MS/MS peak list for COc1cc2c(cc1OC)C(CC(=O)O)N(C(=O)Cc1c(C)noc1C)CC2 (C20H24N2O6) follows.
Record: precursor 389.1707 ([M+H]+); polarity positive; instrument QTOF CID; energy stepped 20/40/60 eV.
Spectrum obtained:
strong (>30%): 192.1025 [C11H14NO2+] 234.1132 [C13H16NO3+] 329.1503 [C18H21N2O4+] 371.1609 [C20H23N2O5+]
medium (5-30%): 110.0607 [C6H8NO+] 148.0764 [C9H10NO+] 158.0731 [C11H10O+] 159.0744 160.0858 165.0915 [C10H13O2+] 174.0677 [C11H10O2+] 175.0751 [C11H11O2+] 177.0795 [C10H11NO2+] 189.0918 [C12H13O2+] 191.1069 [C12H15O2+] 208.1339 [C12H18NO2+] 217.0867 [C13H13O3+] 345.1816 [C19H25N2O4+] 389.1714 [C20H25N2O6+]
